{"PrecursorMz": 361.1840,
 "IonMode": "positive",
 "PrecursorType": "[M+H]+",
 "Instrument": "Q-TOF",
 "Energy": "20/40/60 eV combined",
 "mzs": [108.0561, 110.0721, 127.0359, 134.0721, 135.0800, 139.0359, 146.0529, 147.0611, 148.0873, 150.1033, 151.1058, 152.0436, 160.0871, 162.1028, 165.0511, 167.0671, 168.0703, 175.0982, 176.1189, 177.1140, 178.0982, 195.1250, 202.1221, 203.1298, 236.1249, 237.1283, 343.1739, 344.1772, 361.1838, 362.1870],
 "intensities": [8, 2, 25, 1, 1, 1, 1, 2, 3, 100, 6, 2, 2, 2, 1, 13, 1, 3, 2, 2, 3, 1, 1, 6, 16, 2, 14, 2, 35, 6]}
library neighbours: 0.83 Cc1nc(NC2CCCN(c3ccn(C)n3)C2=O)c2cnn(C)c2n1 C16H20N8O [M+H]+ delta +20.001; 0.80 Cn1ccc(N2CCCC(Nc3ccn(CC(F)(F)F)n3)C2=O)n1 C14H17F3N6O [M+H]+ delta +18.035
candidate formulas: C14H20N10O2 (-1.0 ppm), C13H30ClFN4O2S (+1.4 ppm), C19H22F2N4O (+1.5 ppm); 62 CHNOPSFCl formulas within 10 ppm
formula: C19H22F2N4O
fragments: 343.1739 C19H21F2N4+, 236.1249 C14H16F2N+, 127.0359 C7H5F2+
smiles: Cn1ccc(N2CCCC(NC3CC(c4cc(F)cc(F)c4)C3)C2=O)n1
